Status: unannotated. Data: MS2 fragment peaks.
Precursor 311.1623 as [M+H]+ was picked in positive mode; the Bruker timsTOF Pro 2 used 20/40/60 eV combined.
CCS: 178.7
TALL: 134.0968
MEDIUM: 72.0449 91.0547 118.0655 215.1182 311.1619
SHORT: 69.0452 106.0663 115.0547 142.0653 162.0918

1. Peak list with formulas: 162.0918 C10H12NO+; 134.0968 C9H12N+; 118.0655 C8H8N+; 91.0547 C7H7+; 72.0449 C3H6NO+
2. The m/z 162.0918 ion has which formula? C10H12NO+
3. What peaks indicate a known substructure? 91.0547 = benzyl/tropylium
4. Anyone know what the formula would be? C16H18N6O
5. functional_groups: amide; benzene ring; imidazole
6. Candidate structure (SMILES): c1ccccc1C(C(=O)N(C)C)n1cc(Cn2ccnc2)nn1
